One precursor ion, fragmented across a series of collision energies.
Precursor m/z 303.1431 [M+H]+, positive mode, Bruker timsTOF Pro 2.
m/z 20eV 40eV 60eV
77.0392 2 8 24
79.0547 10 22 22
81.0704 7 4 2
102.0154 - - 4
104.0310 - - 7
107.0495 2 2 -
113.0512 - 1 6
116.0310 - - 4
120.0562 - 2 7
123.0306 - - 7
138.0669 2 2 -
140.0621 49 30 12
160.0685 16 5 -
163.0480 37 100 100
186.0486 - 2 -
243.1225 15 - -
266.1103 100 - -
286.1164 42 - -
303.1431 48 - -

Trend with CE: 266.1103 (C13H14F2N3O+) dominant early, 163.0480 (C6H6F3N2+) dominant late.
Fragments: 286.1164 C13H15F3N3O+; 266.1103 C13H14F2N3O+; 243.1225 C13H15N4O+; 163.0480 C6H6F3N2+; 160.0685 C6H8F2N3+; 140.0621 C6H7FN3+; 79.0547 C6H7+
Formula: C13H17F3N4O
Smiles: Cn1ncc(C(F)(F)F)c1CNC(=O)C1CC(N)C2CC12
